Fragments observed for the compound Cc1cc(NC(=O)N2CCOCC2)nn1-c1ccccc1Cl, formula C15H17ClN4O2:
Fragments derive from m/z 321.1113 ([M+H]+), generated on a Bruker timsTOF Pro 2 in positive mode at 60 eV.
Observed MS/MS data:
88.076:23 111.000:15 128.050:25 129.057:15 130.063:100 131.071:62 138.011:21 151.019:15 152.027:13 155.061:43 156.067:37 158.048:14 164.027:78 165.024:45 167.038:25 170.072:23 171.079:19 191.037:13 194.012:13 234.043:32
CCS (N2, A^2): 175.6
